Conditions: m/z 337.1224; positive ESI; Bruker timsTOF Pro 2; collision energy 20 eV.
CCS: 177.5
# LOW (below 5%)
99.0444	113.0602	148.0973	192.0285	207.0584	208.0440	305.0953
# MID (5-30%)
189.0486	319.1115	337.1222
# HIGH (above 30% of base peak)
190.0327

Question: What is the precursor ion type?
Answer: [M+H]+
Question: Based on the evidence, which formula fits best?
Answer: C16H20N2O4S
Question: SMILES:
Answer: COCC(C)(CC(=O)O)NC(=O)CCc1nc2ccccc2s1
Question: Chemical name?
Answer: 3-[3-(1,3-benzothiazol-2-yl)propanamido]-4-methoxy-3-methylbutanoic acid
